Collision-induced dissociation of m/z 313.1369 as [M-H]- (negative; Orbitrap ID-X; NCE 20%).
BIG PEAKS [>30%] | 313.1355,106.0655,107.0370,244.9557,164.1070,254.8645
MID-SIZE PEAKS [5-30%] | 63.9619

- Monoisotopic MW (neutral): 314.1453
- Assignment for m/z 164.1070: C10H14NO-
- Determine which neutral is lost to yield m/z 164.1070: C8H7NS
- Molecular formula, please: C18H22N2OS
- Sum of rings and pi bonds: 9
- Output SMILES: CCCCOc1ccc(NC(=S)Nc2ccc(C)cc2)cc1
